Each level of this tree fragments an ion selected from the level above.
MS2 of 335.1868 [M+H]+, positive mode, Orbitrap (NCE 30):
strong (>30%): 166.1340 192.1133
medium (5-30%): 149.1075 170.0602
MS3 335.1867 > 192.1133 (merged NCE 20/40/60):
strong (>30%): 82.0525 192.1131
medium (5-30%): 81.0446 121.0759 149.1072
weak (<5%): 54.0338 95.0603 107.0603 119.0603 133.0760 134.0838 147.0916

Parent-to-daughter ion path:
C20H23N4O+ -(C10H9N)-> C10H14N3O+
formula	C20H22N4O
smiles	O=C(c1ccc(-c2ccccc2)[nH]1)N1CCC(Cc2ncc[nH]2)CC1
